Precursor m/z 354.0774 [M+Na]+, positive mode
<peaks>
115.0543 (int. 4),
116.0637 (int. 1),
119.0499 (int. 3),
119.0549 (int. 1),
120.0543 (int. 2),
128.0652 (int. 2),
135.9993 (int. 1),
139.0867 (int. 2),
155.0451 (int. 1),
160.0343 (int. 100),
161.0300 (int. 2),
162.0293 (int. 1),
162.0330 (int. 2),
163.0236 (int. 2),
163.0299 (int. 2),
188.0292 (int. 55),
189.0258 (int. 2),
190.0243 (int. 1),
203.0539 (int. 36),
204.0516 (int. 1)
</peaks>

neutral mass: 331.0878
formula: C17H17NO4S
fragments: 203.0539 C12H11OS+, 188.0292 C11H8OS+, 160.0343 C10H8S+
smiles: O(C)c1ccc(-c2ccc(CNC(=O)C3(C(=O)O)CC3)s2)cc1
instrument: Bruker timsTOF Pro 2
collision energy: 60 eV
ccs: 184.6
